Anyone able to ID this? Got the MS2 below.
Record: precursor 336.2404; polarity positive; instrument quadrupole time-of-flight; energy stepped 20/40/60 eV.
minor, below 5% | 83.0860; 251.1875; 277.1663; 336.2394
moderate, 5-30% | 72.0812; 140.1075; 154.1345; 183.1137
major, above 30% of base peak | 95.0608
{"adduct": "[M+H]+", "precursor_ion": "C17H30N5O2+", "formula": "C17H29N5O2", "rdbe": "6", "smiles": "CCCN(Cc1cnn(C)c1)C(=O)NC1CCC(C(=O)NC)CC1"}
